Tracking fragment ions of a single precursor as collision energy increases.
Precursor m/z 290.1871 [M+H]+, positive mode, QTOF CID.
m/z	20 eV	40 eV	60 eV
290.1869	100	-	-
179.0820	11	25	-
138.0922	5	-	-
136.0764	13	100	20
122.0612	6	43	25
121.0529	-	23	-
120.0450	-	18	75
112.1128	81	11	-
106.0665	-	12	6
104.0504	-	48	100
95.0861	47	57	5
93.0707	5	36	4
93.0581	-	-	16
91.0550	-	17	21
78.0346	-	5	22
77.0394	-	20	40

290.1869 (C16H24N3O2+) dominates at low energy and 104.0504 (C7H6N+) at high energy.
Fragmentation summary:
179.0820 C9H11N2O2+; 136.0764 C8H10NO+; 122.0612 C7H8NO+; 121.0529 C7H7NO+; 120.0450 C7H6NO+; 112.1128 C7H14N+; 106.0665 C7H8N+; 104.0504 C7H6N+
Composition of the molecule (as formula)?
C16H23N3O2
Structure, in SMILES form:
COc1ncccc1CCNC(=O)N1CC(CC2CC2)C1
